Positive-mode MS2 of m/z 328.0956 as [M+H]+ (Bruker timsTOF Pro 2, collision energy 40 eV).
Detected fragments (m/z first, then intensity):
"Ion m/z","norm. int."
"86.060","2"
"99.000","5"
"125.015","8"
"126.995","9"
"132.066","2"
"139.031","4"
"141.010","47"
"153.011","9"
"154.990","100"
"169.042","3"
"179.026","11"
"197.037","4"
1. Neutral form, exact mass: 327.0874
2. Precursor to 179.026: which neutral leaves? C5H11NO4
3. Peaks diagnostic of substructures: 125.015 = chlorobenzyl
4. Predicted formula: C15H18ClNO5
5. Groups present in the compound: carboxylic acid; amide; benzene ring; morpholine; aryl chloride
6. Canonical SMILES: CCCOc1ccc(Cl)cc1C(=O)N1CCOC(C(=O)O)C1
7. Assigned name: 4-(5-chloro-2-propoxybenzoyl)morpholine-2-carboxylic acid
